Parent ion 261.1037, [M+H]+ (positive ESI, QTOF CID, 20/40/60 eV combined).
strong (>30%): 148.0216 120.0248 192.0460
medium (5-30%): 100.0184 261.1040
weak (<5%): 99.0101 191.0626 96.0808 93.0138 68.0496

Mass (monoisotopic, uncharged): 260.0961
What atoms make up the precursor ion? C14H14FN2O2+
Can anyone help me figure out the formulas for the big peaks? 192.0460 C10H7FNO2+; 148.0216 C8H3FNO+; 120.0248 C7H3FN+
Assign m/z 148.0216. C8H3FNO+
Which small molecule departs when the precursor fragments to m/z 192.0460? C4H7N
What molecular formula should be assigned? C14H13FN2O2
IHD? 9
Functional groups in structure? amide; nitrile; benzene ring; morpholine; aryl fluoride
Structure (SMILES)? N#Cc1cc(C(=O)N2CCOCC23CC3)ccc1F
